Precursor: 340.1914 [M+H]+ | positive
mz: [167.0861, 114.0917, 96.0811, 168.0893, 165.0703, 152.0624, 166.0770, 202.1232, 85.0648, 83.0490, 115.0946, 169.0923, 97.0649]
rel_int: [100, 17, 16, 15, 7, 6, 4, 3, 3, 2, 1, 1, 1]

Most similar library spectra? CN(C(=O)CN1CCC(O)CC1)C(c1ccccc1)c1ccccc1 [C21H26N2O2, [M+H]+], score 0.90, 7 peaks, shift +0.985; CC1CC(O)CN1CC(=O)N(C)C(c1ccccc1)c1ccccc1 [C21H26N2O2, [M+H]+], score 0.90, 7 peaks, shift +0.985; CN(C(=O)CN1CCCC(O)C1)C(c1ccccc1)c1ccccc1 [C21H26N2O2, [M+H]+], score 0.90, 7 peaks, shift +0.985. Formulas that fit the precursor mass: C14H31ClN3O2P (-0.3 ppm), C21H25NO3 (+2.0 ppm), C15H27F2NO5 (-4.7 ppm), C14H30NO6P (+9.0 ppm); 32 CHNOPSFCl formulas within 10 ppm. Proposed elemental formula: C21H25NO3. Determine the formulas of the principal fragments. 167.0861 C13H11+; 114.0917 C6H12NO+; 96.0811 C6H10N+. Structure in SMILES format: COC1(CO)CCN(C(=O)C(c2ccccc2)c2ccccc2)CC1. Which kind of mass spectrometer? Bruker timsTOF Pro 2. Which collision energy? 40 eV. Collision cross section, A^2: 181.1.
